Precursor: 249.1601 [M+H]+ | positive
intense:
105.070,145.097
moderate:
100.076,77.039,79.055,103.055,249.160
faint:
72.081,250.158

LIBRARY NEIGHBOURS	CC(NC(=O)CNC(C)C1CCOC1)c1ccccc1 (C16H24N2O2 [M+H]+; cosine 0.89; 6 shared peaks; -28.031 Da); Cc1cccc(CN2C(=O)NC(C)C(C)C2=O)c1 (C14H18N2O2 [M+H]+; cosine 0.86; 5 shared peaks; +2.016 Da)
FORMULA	C14H20N2O2
PRECURSOR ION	C14H21N2O2+
SMILES	CC1CN(C(C)c2ccccc2)CC(C(N)=O)O1
INSTRUMENT	Bruker timsTOF Pro 2
COLLISION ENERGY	20/40/60 eV combined
CCS	154.2
